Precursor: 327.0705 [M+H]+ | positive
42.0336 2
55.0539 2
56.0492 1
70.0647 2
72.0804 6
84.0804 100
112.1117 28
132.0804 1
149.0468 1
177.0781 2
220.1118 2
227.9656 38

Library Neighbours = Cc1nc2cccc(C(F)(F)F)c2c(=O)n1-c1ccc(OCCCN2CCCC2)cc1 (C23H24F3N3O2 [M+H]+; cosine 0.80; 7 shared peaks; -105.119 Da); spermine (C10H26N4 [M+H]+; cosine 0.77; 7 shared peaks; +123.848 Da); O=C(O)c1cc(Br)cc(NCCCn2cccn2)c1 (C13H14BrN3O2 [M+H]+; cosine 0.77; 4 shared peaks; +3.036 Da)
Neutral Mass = 326.0630
Formula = C14H19BrN2O2
Fragments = 227.9656 C8H7BrNO2+, 112.1117 C7H14N+, 84.0804 C5H10N+, 72.0804 C4H10N+
Smiles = O=C(O)c1cc(Br)cc(NCCCN2CCCC2)c1
Instrument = Orbitrap ID-X
Collision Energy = NCE 60
